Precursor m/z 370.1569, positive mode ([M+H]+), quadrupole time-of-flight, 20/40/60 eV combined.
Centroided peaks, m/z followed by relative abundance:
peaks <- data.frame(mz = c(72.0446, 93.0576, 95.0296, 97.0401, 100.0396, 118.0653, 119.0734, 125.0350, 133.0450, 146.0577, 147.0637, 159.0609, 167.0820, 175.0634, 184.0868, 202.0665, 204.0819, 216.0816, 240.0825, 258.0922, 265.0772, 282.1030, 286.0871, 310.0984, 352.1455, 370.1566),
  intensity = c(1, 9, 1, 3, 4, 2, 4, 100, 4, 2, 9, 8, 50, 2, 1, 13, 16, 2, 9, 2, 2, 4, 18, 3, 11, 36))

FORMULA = C20H20FN3O3
GROUPS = amide; benzene ring; aryl fluoride
SMILES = CC(C)c1noc(CCC(=O)Nc2ccc(Oc3cccc(F)c3)cc2)n1
NAME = N-[4-(3-fluorophenoxy)phenyl]-3-[3-(propan-2-yl)-1,2,4-oxadiazol-5-yl]propanamide
